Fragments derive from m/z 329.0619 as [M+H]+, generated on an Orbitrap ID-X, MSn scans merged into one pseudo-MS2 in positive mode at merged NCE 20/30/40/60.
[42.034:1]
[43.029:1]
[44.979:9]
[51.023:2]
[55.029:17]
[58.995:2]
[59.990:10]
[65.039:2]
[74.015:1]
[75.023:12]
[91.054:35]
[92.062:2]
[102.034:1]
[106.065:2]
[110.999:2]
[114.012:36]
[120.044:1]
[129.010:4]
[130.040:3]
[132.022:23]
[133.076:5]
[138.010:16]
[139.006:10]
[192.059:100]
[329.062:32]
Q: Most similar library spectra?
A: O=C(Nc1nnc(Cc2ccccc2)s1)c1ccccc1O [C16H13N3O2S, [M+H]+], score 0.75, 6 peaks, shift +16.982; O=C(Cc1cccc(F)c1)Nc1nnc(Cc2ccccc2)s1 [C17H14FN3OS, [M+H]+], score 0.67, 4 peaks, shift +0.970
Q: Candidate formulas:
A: C14H15ClFN2O2P (+0.8 ppm), C16H13ClN4S (-1.0 ppm), C21H12O2S (-3.6 ppm), C15H11F3O5 (-3.8 ppm), C10H17O10P (-4.0 ppm); 49 CHNOPSFCl formulas within 5 ppm
Q: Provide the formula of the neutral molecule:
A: C16H13ClN4S
Q: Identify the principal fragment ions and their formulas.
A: 192.059 C9H10N3S+, 114.012 C3H4N3S+, 91.054 C7H7+
Q: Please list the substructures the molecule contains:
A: thioether, benzene ring, aryl chloride
Q: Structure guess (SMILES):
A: n1nc2n(c1Cc1ccccc1)NC(c1ccccc1Cl)S2
